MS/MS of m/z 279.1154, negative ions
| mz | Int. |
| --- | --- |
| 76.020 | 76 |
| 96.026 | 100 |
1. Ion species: [M-H]-
2. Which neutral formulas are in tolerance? C14H17FN2O3 (+1.3 ppm), C13H22ClFO3 (-5.3 ppm), C14H20N2O2S (-6.7 ppm), C7H20N8S2 (-9.1 ppm); 25 CHNOPSFCl formulas within 10 ppm
3. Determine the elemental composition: C14H17FN2O3
4. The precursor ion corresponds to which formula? C14H16FN2O3-
5. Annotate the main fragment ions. 96.026 C5H3FN-
6. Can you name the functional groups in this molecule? carboxylic acid; amide; pyridine; piperidine; aryl fluoride
7. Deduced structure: O=C(O)CCC1CCCCN1C(=O)c1ccncc1F
8. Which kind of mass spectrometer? Bruker timsTOF Pro 2
9. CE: 60 eV
10. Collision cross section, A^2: 163.4
